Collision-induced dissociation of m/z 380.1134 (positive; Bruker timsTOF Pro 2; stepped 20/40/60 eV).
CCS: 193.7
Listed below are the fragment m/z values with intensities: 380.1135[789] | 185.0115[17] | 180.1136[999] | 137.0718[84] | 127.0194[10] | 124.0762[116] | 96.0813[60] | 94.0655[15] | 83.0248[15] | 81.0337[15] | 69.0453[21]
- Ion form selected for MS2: [M+H]+
- exact_mass_neutral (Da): 379.1047
- So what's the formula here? C16H18ClN5O4
- Which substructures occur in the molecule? amide, tertiary amine, nitro, benzene ring, piperidine, aryl chloride
- Which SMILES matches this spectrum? Cc1noc(C2CCCN(CC(=O)Nc3ccc(Cl)cc3[N+](=O)[O-])C2)n1
